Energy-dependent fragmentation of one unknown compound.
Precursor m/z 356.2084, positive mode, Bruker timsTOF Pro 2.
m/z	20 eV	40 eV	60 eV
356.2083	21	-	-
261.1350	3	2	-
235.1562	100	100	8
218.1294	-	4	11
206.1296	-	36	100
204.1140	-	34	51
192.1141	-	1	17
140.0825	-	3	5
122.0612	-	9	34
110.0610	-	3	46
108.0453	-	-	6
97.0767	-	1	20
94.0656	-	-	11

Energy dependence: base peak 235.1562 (C12H19N4O+) at low CE -> 206.1296 (C11H16N3O+) at high CE.
Adduct: [M+H]+
Formula: C19H25N5O2
Smiles: Cc1cc(C)c(C(=O)N2CCC(c3cc(O)nc(N4CCCC4)n3)C2)[nH]1
